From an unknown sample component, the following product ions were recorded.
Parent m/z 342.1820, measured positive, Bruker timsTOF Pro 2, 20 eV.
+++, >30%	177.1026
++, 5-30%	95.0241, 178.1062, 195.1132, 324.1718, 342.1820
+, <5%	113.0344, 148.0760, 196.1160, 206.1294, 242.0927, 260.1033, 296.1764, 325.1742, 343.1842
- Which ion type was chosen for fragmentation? [M+H]+
- Exact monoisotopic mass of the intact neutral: 341.1739
- Assign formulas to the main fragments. 324.1718 C19H22N3O2+, 177.1026 C10H13N2O+, 95.0241 C4H3N2O+
- Give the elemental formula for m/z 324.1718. C19H22N3O2+
- Losses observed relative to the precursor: H2O (water) to 324.1718
- What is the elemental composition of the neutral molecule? C19H23N3O3
- What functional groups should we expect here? carboxylic acid; amide; benzene ring; pyrazole
- Report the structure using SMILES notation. c1c(C(=O)NCC(C(=O)O)c2ccccc2)cnn1C1CCCCC1
- Which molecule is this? 3-[(1-cyclohexyl-1H-pyrazol-4-yl)formamido]-2-phenylpropanoic acid
